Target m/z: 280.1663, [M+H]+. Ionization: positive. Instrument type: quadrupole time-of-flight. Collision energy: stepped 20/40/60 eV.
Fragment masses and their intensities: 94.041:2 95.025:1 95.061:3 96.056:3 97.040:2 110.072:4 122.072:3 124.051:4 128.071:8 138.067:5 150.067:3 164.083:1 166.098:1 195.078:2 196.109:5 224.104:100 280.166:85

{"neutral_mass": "279.1583", "neutral_losses": "C4H8 (butene) to 224.104", "formula": "C14H21N3O3", "smiles": "CC(C)COc1cncc(N2CC3COCC(C2)O3)n1"}
